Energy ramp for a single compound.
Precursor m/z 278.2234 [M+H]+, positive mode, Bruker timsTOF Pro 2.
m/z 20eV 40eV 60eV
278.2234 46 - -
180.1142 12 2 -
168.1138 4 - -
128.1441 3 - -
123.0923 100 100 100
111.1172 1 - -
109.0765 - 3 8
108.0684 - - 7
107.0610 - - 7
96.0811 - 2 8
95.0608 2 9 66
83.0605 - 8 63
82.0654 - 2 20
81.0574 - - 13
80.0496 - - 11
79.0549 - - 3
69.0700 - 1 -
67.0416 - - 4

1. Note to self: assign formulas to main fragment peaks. 180.1142 C9H14N3O+; 123.0923 C7H11N2+; 83.0605 C4H7N2+; 82.0654 C5H8N+; 81.0574 C5H7N+; 80.0496 C5H6N+
2. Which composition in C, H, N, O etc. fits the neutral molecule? C16H27N3O
3. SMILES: c1(C(C)(C)C(=O)N2CC(C)(C)C2C(C)C)cnn(C)c1
